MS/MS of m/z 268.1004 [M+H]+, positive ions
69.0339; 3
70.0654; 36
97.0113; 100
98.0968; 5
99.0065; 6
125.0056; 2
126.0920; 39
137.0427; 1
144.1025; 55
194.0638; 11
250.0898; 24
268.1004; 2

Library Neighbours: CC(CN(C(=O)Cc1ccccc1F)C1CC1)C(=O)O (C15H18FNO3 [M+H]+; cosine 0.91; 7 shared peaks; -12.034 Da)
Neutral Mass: 267.0929
Candidate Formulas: C13H17NO3S (+0.8 ppm), C13H15ClFN3 (-2.7 ppm), C5H13F4N5O3 (-8.7 ppm), C10H19Cl2N3O (+9.8 ppm); 19 CHNOPSFCl formulas within 10 ppm
Formula: C13H17NO3S
Fragments: 144.1025 C7H14NO2+; 126.0920 C7H12NO+; 97.0113 C5H5S+
Rdbe: 6
Smiles: CC(CN(C(=O)Cc1ccsc1)C1CC1)C(=O)O
Instrument: Bruker timsTOF Pro 2
Collision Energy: stepped 20/40/60 eV
Ccs: 156.3
